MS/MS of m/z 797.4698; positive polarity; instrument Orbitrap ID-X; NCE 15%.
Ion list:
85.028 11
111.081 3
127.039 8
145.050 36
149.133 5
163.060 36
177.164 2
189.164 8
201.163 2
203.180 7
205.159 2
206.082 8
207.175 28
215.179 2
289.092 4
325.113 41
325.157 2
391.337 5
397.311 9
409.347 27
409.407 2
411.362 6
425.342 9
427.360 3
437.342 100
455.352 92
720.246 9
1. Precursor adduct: [M+H]+
2. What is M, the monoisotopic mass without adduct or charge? 796.4609
3. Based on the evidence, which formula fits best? C42H68O14
4. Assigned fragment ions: 455.352 C30H47O3+; 437.342 C30H45O2+; 409.347 C29H45O+; 325.113 C12H21O10+; 207.175 C14H23O+; 163.060 C6H11O5+; 145.050 C6H9O4+; 85.028 C4H5O2+
5. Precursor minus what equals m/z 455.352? C12H22O11
6. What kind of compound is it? Terpene glycosides
7. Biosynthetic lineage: Terpenoids; Triterpenoids
8. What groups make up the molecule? carboxylic acid, alcohol, glycoside
9. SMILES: C1CC(C)(C)CC2C3=CCC4C5(C)CCC(OC6OC(CO)C(O)C(O)C6OC6OC(CO)C(O)C(O)C6O)C(C)(CO)C5CCC4(C)C3(C)CCC12C(=O)O
10. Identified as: (3beta,5xi,9xi)-3-{[2-O-(beta-D-Glucopyranosyl)-beta-D-glucopyranosyl]oxy}-23-hydroxyolean-12-en-28-oic acid
